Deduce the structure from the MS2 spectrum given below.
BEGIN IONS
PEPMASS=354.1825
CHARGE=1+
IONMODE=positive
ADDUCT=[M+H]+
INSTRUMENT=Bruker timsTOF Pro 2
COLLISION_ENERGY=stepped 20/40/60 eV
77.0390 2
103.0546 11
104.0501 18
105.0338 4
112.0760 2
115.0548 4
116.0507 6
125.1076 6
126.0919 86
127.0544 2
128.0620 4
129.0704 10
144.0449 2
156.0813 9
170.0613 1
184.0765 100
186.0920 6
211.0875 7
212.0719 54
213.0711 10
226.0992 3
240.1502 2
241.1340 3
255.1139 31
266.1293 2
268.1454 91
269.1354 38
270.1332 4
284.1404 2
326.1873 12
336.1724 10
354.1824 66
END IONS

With [M+H]+ as the ion type, we get M = 354.1825 - 1.0073 = 353.1752.
A 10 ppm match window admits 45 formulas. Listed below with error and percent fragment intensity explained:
C11H25FN7O3P +3.3 ppm, 79%
C20H23N3O3 +3.6 ppm, 89%
C14H24N7O2P +6.6 ppm, 80%
C13H20FN9O2 +8.0 ppm, 84%
Formula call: C20H23N3O3 | +3.6 ppm | RDBE 11
Taking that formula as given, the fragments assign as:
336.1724 C20H22N3O2+, loss of water (H2O)
326.1873 C19H24N3O2+, loss of carbon monoxide (CO)
268.1454 C16H18N3O+, loss of C4H6O2
255.1139 C15H15N2O2+, loss of C5H9NO
212.0719 C13H10NO2+, loss of C7H14N2O
211.0875 C13H11N2O+, loss of C7H13NO2
184.0765 C12H10NO+, loss of C8H14N2O2
156.0813 C11H10N+, loss of C9H14N2O3
126.0919 C7H12NO+, loss of C13H12N2O2
Pretty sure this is CN1CCN(C(=O)c2nc(-c3ccccc3)oc2C2CC2)C(C)(C)C1=O - formula checks out as C20H23N3O3.
